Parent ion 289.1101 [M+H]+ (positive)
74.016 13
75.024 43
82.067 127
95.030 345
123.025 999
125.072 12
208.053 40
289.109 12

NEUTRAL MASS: 288.1023
FORMULA: C14H13FN4O2
PRECURSOR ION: C14H14FN4O2+
GROUPS: amide; nitrile; benzene ring; aryl fluoride
SMILES: CCC(CC#N)NC(=O)c1noc(-c2ccc(F)cc2)n1
INSTRUMENT: Bruker timsTOF Pro 2
COLLISION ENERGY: stepped 20/40/60 eV
CCS: 168.3
